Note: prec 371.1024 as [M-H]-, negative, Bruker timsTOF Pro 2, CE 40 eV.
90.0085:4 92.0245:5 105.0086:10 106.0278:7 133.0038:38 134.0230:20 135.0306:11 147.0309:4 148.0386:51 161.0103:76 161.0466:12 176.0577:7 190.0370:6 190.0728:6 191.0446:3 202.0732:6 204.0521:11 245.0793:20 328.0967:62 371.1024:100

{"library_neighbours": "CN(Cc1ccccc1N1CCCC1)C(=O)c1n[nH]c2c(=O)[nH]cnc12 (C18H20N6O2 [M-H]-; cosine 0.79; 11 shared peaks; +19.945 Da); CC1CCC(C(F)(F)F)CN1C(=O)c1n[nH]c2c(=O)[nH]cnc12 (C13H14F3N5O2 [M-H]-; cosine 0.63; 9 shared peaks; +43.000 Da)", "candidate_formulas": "C15H18F6N2S (+0.5 ppm), C17H17ClN6O2 (-1.3 ppm), C16H21ClN2O6 (+2.3 ppm), C12H23Cl2FN6S (+8.3 ppm), C20H21FN2S2 (-9.0 ppm); 128 CHNOPSFCl formulas within 10 ppm", "formula": "C17H17ClN6O2", "precursor_ion": "C17H16ClN6O2-", "fragments": "245.0793 C10H9N6O2-, 161.0103 C6HN4O2-, 135.0306 C5H3N4O-", "smiles": "O=C(c1n[nH]c2c(=O)[nH]cnc12)N1CCN(Cc2cccc(Cl)c2)CC1"}
